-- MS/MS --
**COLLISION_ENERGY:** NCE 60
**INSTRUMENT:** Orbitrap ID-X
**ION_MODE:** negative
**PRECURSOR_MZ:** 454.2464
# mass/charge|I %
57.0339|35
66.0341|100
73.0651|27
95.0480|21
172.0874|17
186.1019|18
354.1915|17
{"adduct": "[M-H]-", "formula": "C24H33N5O4", "fragments": "172.0874 C10H10N3-", "smiles": "Cc1cc(N2CCN(C3CC(C(=O)O)N(C(=O)OC(C)(C)C)C3)CC2)n(-c2ccccc2)n1"}
